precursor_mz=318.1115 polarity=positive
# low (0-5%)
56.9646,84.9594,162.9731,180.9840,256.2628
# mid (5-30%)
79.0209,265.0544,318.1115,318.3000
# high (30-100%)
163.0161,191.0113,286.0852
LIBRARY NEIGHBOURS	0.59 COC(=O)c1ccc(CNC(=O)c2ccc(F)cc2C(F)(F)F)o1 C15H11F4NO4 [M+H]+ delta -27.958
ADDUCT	[M+H-H2O]+
FORMULA	C15H17F4NO3
FRAGMENTS	286.0852 C14H12F4NO+, 191.0113 C8H3F4O+, 163.0161 C7H3F4+
NEUTRAL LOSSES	CH4O (methanol) to 286.0852
RDBE	6
SMILES	COCC1(O)CCN(C(=O)c2cc(C(F)(F)F)ccc2F)CC1
INSTRUMENT	Orbitrap ID-X
COLLISION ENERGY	merged NCE 20/30/60
